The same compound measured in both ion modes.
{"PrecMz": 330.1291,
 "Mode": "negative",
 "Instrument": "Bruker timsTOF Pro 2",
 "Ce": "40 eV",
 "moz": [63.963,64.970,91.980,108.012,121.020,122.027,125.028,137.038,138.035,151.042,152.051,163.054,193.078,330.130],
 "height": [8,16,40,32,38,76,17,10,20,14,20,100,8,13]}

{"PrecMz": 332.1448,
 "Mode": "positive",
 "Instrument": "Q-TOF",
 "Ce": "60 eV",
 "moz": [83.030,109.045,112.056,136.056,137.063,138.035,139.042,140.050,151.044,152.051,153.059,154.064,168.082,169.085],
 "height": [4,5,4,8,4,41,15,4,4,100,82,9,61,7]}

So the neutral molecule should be 331.1364 from 330.1291 as [M-H]-, 331.1375 from 332.1448 as [M+H]+.
Elemental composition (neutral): C14H22FN3O3S
Fragmentation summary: from the [M+H]+ precursor, 168.082 C9H11FNO+, 152.051 C8H7FNO+, 138.035 C7H5FNO+, 136.056 C8H7FN+, 109.045 C7H6F+
Enter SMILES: CCCNS(=O)(=O)N1CCN(c2ccc(F)cc2OC)CC1
